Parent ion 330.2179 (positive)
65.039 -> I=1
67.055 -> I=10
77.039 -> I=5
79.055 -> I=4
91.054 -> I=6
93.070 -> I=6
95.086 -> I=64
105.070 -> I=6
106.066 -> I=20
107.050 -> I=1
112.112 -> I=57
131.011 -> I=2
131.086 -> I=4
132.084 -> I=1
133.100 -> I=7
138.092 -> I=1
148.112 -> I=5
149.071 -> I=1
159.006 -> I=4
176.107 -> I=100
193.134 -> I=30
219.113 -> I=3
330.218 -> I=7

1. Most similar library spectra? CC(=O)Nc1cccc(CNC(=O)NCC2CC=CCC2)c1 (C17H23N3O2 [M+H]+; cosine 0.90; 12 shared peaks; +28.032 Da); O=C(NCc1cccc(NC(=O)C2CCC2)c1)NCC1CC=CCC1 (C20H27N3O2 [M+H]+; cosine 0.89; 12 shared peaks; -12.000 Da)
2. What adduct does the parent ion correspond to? [M+H]+
3. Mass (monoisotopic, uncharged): 329.2103
4. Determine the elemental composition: C19H27N3O2
5. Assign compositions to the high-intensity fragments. 193.134 C11H17N2O+, 176.107 C11H14NO+, 112.112 C7H14N+, 106.066 C7H8N+, 95.086 C7H11+
6. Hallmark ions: 91.054 = benzyl/tropylium; 77.039 = phenyl
7. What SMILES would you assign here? CC(C)C(=O)Nc1cccc(CNC(=O)NCC2CC=CCC2)c1
8. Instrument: Bruker timsTOF Pro 2
9. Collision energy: 20/40/60 eV combined
10. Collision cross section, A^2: 181.1
